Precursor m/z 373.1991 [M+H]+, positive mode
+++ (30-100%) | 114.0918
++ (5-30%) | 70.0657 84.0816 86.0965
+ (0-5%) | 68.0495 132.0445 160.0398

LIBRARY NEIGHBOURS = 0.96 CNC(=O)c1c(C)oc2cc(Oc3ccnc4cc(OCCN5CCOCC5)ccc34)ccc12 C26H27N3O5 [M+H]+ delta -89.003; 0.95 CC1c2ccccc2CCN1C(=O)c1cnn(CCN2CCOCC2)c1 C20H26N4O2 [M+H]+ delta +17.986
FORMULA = C18H24N6O3
PRECURSOR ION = C18H25N6O3+
SMILES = NC(=O)NCc1ccc(C(=O)Nc2cnn(CCN3CCOCC3)c2)cc1
INSTRUMENT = Bruker timsTOF Pro 2
COLLISION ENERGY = 60 eV
CCS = 200.9
